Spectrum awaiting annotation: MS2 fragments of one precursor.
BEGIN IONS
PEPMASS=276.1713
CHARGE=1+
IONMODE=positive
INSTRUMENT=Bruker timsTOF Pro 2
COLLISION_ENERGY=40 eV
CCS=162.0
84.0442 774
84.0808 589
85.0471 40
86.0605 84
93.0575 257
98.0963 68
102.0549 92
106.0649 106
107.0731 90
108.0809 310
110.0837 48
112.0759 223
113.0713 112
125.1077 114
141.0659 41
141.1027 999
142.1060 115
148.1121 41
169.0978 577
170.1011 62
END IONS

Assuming [M+H]+, subtracting the adduct gives 276.1713 - 1.0073 = 275.1640 Da for the neutral.
Against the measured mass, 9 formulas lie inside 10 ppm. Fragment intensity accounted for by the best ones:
C12H22FN3O3 -1.8 ppm, 92%
C15H21N3O2 +2.3 ppm, 95%
C12H25N3O2S -9.9 ppm, 94%
Rather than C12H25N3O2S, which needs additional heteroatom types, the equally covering C15H21N3O2 is selected (+2.3 ppm, RDBE 7).
How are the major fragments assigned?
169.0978 C8H13N2O2+, loss of C7H9N
141.1027 C7H13N2O+, loss of C8H9NO
112.0759 C6H10NO+, loss of C9H12N2O
108.0809 C7H10N+, loss of C8H12N2O2
93.0575 C6H7N+, loss of C9H15N2O2
84.0808 C5H10N+, loss of C10H12N2O2
84.0442 C4H6NO+, loss of C11H16N2O
The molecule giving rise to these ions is c1cccc(N(C)C(C)CN2C(=O)C(C)N(C)C2=O)c1 (C15H21N3O2).
